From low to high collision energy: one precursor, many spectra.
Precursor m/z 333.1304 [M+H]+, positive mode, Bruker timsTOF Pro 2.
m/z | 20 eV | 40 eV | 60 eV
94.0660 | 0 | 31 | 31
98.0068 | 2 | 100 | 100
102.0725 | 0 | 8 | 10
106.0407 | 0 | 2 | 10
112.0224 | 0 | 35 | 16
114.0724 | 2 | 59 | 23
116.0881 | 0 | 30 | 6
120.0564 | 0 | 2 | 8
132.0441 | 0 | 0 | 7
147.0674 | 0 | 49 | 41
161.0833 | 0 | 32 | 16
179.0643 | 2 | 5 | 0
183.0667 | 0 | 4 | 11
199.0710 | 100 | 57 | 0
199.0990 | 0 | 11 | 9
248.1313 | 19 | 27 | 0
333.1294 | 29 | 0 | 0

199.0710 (C9H12FN2S+) is most intense at low collision energy but is overtaken by 98.0068 (C4H4NS+) at high collision energy.
Provide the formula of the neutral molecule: C15H17FN6S
Putative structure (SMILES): CN(CC1CC(F)CN1Cc1nccs1)c1nccnc1C#N
